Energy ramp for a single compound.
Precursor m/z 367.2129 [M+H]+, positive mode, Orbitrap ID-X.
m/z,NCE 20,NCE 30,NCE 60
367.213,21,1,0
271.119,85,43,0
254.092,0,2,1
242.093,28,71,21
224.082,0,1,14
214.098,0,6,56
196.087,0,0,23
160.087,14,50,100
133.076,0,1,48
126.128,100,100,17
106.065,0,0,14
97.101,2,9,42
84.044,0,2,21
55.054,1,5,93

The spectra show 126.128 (C8H16N+) as the strongest signal at low energy, with 160.087 (C9H10N3+) taking its place at high energy.
Fragments	271.119 C14H15N4O2+; 242.093 C13H12N3O2+; 224.082 C13H10N3O+; 214.098 C12H12N3O+; 196.087 C12H10N3+; 160.087 C9H10N3+; 133.076 C8H9N2+; 126.128 C8H16N+
Formula	C21H26N4O2
Smiles	CC1CCC(N2CC(C(=O)Nc3cn[nH]c3-c3ccccc3)CC2=O)CC1
